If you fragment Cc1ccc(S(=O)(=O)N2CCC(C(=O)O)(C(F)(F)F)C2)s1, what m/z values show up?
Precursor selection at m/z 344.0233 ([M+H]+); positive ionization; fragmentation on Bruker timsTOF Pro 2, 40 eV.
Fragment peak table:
peak 77.020 / 3; peak 85.011 / 30; peak 97.011 / 51; peak 98.040 / 3; peak 99.027 / 3; peak 113.006 / 100; peak 118.047 / 9; peak 136.037 / 4; peak 146.042 / 33; peak 160.973 / 91; peak 166.048 / 2; peak 182.043 / 3; peak 197.025 / 3; peak 246.056 / 14; peak 280.062 / 3
